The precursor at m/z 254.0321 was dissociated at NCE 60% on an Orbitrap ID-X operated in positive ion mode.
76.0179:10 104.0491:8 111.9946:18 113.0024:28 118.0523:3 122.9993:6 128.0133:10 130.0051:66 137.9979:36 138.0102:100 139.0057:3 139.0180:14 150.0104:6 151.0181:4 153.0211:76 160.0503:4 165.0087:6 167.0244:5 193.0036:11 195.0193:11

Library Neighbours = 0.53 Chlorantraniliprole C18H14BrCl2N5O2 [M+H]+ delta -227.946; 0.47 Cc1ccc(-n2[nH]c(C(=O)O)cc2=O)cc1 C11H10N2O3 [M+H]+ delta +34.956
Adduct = [M+H]+
Candidate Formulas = C8H4FN5O4 (+0.4 ppm), C5H9Cl2N7O (+1.0 ppm), C8H10ClF2N3S (-1.5 ppm), C10H8ClN3O3 (-2.4 ppm), C7H11NO7S (-3.2 ppm); 11 CHNOPSFCl formulas within 5 ppm
Formula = C10H8ClN3O3
Fragments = 195.0193 C8H6ClN3O+; 193.0036 C8H4ClN3O+; 160.0503 C8H6N3O+; 111.9946 C5H3ClN+; 76.0179 C5H2N+
Smiles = COc1cc(C(=O)O)n(-c2ncccc2Cl)n1
